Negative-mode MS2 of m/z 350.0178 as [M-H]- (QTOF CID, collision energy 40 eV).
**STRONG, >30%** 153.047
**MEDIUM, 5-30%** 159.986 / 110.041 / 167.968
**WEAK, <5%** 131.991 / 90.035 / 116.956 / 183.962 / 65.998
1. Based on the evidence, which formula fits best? C15H11ClFN3O2S
2. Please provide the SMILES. C(N)(=O)c1cc(NCc2cnoc2-c2ccc(Cl)s2)ccc1F
